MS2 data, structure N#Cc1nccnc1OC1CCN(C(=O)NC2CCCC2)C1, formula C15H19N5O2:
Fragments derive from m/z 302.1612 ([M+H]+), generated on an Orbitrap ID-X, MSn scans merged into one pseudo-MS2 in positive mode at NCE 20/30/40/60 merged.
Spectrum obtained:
41.0385 21
68.0492 26
69.0695 35
70.0648 999
163.0613 35
191.0926 611
217.0720 90
234.0987 48
302.1612 86
